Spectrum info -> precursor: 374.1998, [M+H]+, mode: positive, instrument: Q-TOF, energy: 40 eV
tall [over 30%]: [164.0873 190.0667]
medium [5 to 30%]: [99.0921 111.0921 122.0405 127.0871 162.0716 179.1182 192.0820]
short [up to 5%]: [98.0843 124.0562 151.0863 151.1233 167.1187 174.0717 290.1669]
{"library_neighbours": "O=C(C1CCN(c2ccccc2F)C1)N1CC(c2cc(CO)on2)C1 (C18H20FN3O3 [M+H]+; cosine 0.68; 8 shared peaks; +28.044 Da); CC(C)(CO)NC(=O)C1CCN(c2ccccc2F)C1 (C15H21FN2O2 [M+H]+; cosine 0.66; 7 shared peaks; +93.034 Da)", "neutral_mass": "373.1914", "formula": "C19H24FN5O2", "groups": "amide, tertiary amine, aniline nitrogen, benzene ring, piperazine, pyrrolidine, aryl fluoride", "smiles": "Cc1noc(CN2CCN(C(=O)C3CCN(c4ccccc4F)C3)CC2)n1"}
